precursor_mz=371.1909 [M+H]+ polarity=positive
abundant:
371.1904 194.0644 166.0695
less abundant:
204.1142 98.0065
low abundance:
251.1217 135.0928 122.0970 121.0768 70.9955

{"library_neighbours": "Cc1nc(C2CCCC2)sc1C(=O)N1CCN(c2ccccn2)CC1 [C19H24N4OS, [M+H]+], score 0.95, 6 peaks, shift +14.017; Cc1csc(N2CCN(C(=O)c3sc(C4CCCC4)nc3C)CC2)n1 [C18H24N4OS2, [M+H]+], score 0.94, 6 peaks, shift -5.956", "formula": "C20H26N4OS", "fragments": "204.1142 C11H14N3O+; 194.0644 C10H12NOS+; 166.0695 C9H12NS+; 98.0065 C4H4NS+", "groups": "amide; pyridine; thiazole", "smiles": "c1(C)nc(C2CCCC2)sc1C(=O)N1CCCN(c2ccccn2)CC1", "instrument": "Bruker timsTOF Pro 2", "collision_energy": "20/40/60 eV combined", "ccs": "189.9"}
